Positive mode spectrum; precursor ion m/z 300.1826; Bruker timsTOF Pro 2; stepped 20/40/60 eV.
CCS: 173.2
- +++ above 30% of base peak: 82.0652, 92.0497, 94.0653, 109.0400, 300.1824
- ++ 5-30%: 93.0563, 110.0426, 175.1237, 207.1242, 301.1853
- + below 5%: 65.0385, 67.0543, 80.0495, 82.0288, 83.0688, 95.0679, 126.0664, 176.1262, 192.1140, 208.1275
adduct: [M+H]+
formula: C16H21N5O
smiles: Cn1cc(C(=O)NC2CCN(Cc3cccnc3)CC2)cn1
